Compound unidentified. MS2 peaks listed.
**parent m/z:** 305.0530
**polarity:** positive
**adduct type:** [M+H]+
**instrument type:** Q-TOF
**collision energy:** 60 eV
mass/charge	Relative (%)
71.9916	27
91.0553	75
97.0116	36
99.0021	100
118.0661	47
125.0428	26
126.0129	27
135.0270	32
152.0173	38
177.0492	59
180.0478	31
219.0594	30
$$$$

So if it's [M+H]+, the molecule itself is 305.0530 - 1.0073 = 304.0457 Da.
Elemental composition C13H12N4OS2 (+1.5 ppm, RDBE 10), picked from 76 formulas within 10 ppm.
Subformula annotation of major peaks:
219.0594 C11H11N2OS+, loss of C2H2N2S
177.0492 C9H9N2S+, loss of C4H4N2OS
99.0021 C3H3N2S+, loss of C10H10N2OS
The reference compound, O=c1[nH]c(Cc2cnsn2)nc2sc3c(c12)CCCC3, has the formula C13H12N4OS2.
